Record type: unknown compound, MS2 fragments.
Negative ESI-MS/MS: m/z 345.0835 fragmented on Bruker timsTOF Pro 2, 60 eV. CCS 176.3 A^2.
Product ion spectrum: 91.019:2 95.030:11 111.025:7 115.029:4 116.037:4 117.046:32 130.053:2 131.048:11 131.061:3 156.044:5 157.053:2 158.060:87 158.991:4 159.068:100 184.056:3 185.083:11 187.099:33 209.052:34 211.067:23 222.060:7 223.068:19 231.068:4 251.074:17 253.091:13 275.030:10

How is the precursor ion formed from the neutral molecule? [M-H]-. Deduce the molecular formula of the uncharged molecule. C16H15FN4O2S. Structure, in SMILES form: CCn1cnnc1-c1cccc(NS(=O)(=O)c2cccc(F)c2)c1. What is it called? N-[3-(4-ethyl-4H-1,2,4-triazol-3-yl)phenyl]-3-fluorobenzene-1-sulfonamide.
